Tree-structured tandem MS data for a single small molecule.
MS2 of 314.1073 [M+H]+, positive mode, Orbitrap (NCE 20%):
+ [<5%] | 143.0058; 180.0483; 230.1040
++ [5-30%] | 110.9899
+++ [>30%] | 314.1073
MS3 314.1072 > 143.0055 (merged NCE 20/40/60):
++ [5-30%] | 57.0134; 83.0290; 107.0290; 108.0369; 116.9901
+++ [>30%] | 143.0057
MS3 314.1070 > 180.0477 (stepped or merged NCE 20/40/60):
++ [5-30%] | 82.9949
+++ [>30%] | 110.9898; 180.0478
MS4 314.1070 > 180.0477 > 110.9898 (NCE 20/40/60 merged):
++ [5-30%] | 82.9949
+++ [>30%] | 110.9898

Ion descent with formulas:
C15H16N5OS+ -(C6H6N4)-> C9H10NOS+ -(C4H7N)-> C5H3OS+
1. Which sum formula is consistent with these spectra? C15H15N5OS
2. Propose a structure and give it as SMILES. O=C(c1cccs1)N1CCN(c2nnc3ccccn23)CC1
3. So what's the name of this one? 1-(THIOPHENE-2-CARBONYL)-4-{[1,2,4]TRIAZOLO[4,3-A]PYRIDIN-3-YL}PIPERAZINE
